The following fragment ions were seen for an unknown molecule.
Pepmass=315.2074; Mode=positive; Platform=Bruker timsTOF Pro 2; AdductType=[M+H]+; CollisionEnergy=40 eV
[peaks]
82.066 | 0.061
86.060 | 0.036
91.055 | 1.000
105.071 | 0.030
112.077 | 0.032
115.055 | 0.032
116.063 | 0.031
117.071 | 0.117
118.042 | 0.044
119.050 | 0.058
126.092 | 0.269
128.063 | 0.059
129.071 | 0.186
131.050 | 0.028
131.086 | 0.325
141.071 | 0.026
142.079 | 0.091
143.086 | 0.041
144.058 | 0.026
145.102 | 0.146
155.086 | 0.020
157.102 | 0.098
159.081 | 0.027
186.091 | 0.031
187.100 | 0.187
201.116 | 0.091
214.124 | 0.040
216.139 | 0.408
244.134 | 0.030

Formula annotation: C19H26N2O2. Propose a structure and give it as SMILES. C1(C2CC2)COCCN1C(=O)c1ccc(CN2CCCC2)cc1.
